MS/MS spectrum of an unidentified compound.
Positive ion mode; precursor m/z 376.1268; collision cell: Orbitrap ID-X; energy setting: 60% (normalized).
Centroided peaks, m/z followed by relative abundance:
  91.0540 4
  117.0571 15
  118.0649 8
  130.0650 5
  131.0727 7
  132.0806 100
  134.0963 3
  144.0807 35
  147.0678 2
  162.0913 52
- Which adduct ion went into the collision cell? [M+H]+
- Suggest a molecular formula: C19H16F3N3O2
- Substructures: alcohol; aniline nitrogen; benzene ring; trifluoromethyl
- Please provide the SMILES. OCC1CN(Cc2nc(-c3cccc(C(F)(F)F)c3)no2)c2ccccc21
